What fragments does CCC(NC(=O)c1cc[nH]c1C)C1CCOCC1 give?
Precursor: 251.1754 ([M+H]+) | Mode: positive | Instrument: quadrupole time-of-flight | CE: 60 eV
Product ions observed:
80.050 <12> <C5H6N+>
82.066 <8> <C5H8N+>
108.045 <100> <C6H6NO+>
